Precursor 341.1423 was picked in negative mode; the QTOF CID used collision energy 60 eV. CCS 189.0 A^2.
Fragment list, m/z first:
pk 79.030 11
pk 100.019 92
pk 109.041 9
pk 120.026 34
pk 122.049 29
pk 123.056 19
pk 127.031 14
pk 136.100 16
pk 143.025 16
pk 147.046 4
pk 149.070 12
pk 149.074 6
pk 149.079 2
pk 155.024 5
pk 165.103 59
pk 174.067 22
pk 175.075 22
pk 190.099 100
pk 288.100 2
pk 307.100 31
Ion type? [M-H]-. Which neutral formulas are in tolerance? C15H28F2O2S2 (-0.9 ppm), C18H19FN4O2 (+1.1 ppm), C14H24F2O7 (+1.7 ppm); 53 CHNOPSFCl formulas within 10 ppm. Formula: C18H19FN4O2. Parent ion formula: C18H18FN4O2-. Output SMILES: Cc1nc(C(C)(C)C)[nH]c(=O)c1C(=O)NCc1ccc(C#N)cc1F.
